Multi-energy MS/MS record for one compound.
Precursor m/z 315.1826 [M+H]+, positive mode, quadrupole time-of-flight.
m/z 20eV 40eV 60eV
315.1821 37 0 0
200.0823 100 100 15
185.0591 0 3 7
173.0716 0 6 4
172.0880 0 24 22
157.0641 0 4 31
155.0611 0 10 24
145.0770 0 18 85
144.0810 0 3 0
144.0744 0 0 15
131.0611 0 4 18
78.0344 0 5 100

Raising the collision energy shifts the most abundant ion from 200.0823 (C11H10N3O+) to 78.0344 (C5H4N+).
{"fragments": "200.0823 C11H10N3O+, 172.0880 C10H10N3+, 155.0611 C10H7N2+, 78.0344 C5H4N+", "formula": "C17H22N4O2", "smiles": "CCc1c(C(=O)N2CC(C)OC(C)C2)cnn1-c1ccccn1"}
